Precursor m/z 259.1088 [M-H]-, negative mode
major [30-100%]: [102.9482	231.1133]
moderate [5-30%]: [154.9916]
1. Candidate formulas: C14H16N2O3 (-0.1 ppm), C12H18F2N2S (+0.8 ppm), C11H17FN2O4 (-4.5 ppm), C9H16F4N2O2 (+4.9 ppm); 11 CHNOPSFCl formulas within 5 ppm
2. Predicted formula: C14H16N2O3
3. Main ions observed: 231.1133 C13H15N2O2-
4. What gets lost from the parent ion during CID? CO (carbon monoxide) to 231.1133
5. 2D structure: O=C1COc2ccc(C(=O)N3CCCCC3)cc2N1
6. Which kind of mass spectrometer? Orbitrap ID-X
7. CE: NCE 45
